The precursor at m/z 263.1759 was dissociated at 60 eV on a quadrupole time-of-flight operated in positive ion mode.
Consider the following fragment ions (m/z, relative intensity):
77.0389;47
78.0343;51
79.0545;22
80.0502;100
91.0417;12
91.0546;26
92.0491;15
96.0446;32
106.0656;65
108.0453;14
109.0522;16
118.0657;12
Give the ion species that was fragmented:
[M+H]+
What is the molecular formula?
C15H22N2O2
Which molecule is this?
N-[(2-cyclobutoxypyridin-4-yl)methyl]-2-methyloxolan-3-amine
Deduced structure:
CC1OCCC1NCc1ccnc(OC2CCC2)c1
